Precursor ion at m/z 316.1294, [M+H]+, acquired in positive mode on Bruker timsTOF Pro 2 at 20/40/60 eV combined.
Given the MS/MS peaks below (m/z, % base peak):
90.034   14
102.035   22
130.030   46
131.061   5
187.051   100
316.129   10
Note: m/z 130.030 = C8H4NO+
Precursor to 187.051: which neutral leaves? C6H11NO2
Based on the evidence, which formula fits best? C16H17N3O4
Substructure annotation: carboxylic acid, amide, benzene ring, piperidine
Which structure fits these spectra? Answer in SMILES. Cc1noc(-c2ccccc2C(=O)N2CCCC(C(=O)O)C2)n1
